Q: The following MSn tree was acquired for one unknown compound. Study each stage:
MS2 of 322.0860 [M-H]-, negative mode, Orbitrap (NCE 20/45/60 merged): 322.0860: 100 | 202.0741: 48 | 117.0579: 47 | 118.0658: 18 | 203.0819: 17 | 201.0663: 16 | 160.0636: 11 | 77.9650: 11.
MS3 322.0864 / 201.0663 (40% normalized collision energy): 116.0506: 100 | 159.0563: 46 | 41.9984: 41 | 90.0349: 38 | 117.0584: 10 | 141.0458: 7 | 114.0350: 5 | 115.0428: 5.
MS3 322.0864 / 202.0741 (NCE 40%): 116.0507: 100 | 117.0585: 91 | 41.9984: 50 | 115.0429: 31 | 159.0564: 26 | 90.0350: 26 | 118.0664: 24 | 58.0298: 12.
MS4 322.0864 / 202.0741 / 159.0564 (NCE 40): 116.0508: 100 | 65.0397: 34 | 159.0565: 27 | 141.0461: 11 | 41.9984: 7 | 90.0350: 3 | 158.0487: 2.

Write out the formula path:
C14H16N3O4S-, minus C3H7NO2S gives C11H9N2O2-
C14H16N3O4S-, minus C3H6NO2S gives C11H10N2O2-, minus C2H3O gives C9H7N2O-
Q: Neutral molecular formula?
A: C14H17N3O4S
Q: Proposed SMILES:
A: O=C1CC(c2ccc(NS(=O)(=O)N3CCC3)cc2)CC(=O)N1
Q: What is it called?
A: N-[4-(2,6-dioxopiperidin-4-yl)phenyl]azetidine-1-sulfonamide
